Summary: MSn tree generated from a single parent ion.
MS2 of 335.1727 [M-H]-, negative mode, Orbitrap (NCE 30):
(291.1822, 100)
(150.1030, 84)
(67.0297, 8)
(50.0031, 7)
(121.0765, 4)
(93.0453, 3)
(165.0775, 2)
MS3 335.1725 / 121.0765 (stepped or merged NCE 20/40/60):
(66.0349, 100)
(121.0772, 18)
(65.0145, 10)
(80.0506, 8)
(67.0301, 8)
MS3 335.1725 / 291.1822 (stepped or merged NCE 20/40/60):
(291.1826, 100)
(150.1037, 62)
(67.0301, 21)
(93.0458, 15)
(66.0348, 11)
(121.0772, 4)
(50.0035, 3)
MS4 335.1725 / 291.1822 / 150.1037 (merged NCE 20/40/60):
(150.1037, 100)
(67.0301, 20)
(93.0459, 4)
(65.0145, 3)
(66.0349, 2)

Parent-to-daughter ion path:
C16H23N4O4-, minus C9H14N2O4 gives C7H9N2-
C16H23N4O4-, minus CO2 gives C15H23N4O2-, minus C7H11NO2 gives C8H12N3-
Determine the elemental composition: C16H24N4O4. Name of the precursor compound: 1-{1-[(2R,6S)-2,6-dimethylmorpholine-4-carbonyl]piperidin-4-yl}-1H-pyrazole-3-carboxylic acid. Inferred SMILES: CC1CN(C(=O)N2CCC(n3ccc(C(=O)O)n3)CC2)CC(C)O1.
